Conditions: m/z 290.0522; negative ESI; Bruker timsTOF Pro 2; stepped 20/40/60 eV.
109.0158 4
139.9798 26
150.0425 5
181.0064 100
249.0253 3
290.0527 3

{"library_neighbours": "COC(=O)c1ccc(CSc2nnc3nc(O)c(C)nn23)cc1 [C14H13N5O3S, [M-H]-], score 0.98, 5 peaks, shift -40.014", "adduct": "[M-H]-", "neutral_mass": "291.0590", "formula": "C12H10FN5OS", "fragments": "181.0064 C5H3N5OS-; 150.0425 C5H4N5O-", "smiles": "Cc1nn2c(SCc3cccc(F)c3)nnc2nc1O"}
